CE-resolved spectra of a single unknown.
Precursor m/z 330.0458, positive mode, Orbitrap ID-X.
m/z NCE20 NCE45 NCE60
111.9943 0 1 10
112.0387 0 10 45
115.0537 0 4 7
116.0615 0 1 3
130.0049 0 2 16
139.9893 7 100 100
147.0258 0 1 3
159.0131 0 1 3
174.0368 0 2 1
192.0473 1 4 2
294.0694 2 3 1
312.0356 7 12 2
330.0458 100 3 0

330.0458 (C16H13ClN3OS+) is most intense at low collision energy but is overtaken by 139.9893 (C6H3ClNO+) at high collision energy.
adduct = [M+H]+
fragments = 312.0356 C16H11ClN3S+; 139.9893 C6H3ClNO+; 111.9943 C5H3ClN+
formula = C16H12ClN3OS
smiles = Cc1sc(NC(=O)c2cccnc2Cl)nc1-c1ccccc1
